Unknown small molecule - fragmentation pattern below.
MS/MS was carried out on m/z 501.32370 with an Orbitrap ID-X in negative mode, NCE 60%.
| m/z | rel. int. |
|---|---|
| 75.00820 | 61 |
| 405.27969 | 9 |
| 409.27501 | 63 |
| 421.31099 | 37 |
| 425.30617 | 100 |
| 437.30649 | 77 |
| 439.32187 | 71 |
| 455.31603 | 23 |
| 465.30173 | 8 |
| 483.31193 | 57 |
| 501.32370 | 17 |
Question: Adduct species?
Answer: [M-H]-
Question: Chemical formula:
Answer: C30H46O6
Question: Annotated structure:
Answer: CC1(C)CCC2(C(=O)O)CCC3(C)C(=CCC4C5(C)CC(O)C(O)C(C)(C(=O)O)C5CCC43C)C2C1
Question: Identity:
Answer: Medicagenic acid
